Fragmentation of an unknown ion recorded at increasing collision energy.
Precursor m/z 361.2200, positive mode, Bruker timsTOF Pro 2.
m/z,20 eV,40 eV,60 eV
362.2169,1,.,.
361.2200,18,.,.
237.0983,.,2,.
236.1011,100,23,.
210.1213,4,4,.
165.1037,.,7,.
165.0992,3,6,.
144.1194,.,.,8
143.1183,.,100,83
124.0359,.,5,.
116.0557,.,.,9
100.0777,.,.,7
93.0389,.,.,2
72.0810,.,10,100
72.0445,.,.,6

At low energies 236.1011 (C9H15N3NaO3+) dominates the spectrum; 72.0810 (C4H10N+) does so at high energies.
Which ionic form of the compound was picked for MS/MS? [M+Na]+. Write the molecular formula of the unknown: C17H30N4O3. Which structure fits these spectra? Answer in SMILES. CC(C)NC(=O)CN(C)CC(=O)NC(=O)NCCC1=CCCCC1.
